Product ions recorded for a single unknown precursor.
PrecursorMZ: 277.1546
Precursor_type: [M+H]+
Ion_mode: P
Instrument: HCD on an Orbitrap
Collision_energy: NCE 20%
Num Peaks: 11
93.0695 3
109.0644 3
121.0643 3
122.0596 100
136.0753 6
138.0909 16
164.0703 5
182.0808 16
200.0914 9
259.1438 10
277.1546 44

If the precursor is [M+H]+, then M = 277.1546 - 1.0073 = 276.1473 Da.
7 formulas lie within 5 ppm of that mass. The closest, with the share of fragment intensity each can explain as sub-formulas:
C15H20N2O3 -0.2 ppm, 95%
C8H20N8OS -2.7 ppm, 95%
C9H21N6O2P +3.5 ppm, 77%
Tie-break: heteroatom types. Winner C15H20N2O3 (-0.2 ppm, RDBE 7); runner-up C8H20N8OS needs more element kinds.
Annotated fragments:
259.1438 C15H19N2O2+, loss of water (H2O)
182.0808 C9H12NO3+, loss of C6H9N
164.0703 C9H10NO2+, loss of C6H11NO
138.0909 C8H12NO+, loss of C7H9NO2
136.0753 C8H10NO+, loss of C7H11NO2
122.0596 C7H8NO+, loss of C8H13NO2
Matched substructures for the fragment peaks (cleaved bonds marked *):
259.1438 *C(=O)C1CC12CCN(C(=O)c1cc(C)[nH]c1C)CC2
182.0808 *C(=O)N1CCC2(CC1)CC2C(=O)O
164.0703 *C(=O)C1CC12CCN(C(*)=O)CC2
122.0596 *C(=O)c1cc(C)[nH]c1C
Answer: C15H20N2O3, Cc1cc(C(=O)N2CCC3(CC2)CC3C(=O)O)c(C)[nH]1
